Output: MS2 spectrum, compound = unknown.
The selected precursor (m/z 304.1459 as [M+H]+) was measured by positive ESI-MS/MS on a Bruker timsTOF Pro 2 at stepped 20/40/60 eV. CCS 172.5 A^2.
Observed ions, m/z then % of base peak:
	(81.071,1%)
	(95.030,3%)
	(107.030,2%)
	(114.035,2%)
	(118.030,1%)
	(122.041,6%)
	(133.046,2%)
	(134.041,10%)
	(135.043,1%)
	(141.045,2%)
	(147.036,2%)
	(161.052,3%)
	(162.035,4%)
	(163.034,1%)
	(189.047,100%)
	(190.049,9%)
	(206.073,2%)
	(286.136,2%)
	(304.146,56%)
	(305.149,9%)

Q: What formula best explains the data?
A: C16H18FN3O2
Q: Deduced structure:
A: CC1(C)C(O)CCN1C(=O)c1cnn(-c2ccccc2F)c1
